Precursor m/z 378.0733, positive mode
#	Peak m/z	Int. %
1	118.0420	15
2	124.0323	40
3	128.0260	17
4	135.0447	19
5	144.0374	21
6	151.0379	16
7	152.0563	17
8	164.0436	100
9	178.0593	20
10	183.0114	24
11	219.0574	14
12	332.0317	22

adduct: [M+H]+
neutral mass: 377.0657
candidate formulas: C14H14F3N3O4S (+0.8 ppm), C11H22Cl2N3O5P (-3.7 ppm), C10H21FN3O5PS2 (+4.2 ppm), C8H16F5N3O6S (-5.2 ppm), C16H12F5NO4 (-7.0 ppm); 155 CHNOPSFCl formulas within 10 ppm
formula: C14H14F3N3O4S
groups: carboxylic acid; sulfonamide; benzene ring; pyrazole; trifluoromethyl
smiles: CCn1ncc(NS(=O)(=O)c2ccc(C(=O)O)cc2C)c1C(F)(F)F
name: 4-{[1-ethyl-5-(trifluoromethyl)-1H-pyrazol-4-yl]sulfamoyl}-3-methylbenzoic acid
instrument: Bruker timsTOF Pro 2
collision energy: 40 eV
ccs: 183.0
